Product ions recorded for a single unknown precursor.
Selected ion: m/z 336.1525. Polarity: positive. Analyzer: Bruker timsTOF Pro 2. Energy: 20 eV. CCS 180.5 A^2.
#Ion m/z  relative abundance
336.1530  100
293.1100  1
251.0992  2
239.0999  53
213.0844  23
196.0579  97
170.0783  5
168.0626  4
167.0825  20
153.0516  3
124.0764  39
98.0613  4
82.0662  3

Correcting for [M+H]+, the parent compound comes out at 336.1525 - 1.0073 = 335.1452 Da.
45 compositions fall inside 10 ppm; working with C17H19F2N3O2 (+2.1 ppm; RDBE 9).
My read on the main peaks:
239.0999 C12H13F2N2O+, loss of C5H7NO
213.0844 C10H11F2N2O+, loss of C7H9NO
196.0579 C10H8F2NO+, loss of C7H12N2O
170.0783 C9H10F2N+, loss of C8H10N2O2
168.0626 C9H8F2N+, loss of C8H12N2O2
167.0825 C8H11N2O2+, loss of C9H9F2N
153.0516 C9H7F2+, loss of C8H13N3O2
98.0613 C5H8NO+, loss of C12H12F2N2O
Rough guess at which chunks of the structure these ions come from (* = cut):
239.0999 *C(C)NC(=O)N1CCc2c(F)cc(F)cc2C1
213.0844 *NC(=O)N1CCc2c(F)cc(F)cc2C1
196.0579 *C(=O)N1CCc2c(F)cc(F)cc2C1
170.0783 *N1CCc2c(F)cc(F)cc2C1
This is N-[1-(3,5-dimethyl-1,2-oxazol-4-yl)ethyl]-5,7-difluoro-1,2,3,4-tetrahydroisoquinoline-2-carboxamide (C17H19F2N3O2): C1CN(C(=O)NC(C)c2c(C)noc2C)Cc2cc(F)cc(F)c21
Why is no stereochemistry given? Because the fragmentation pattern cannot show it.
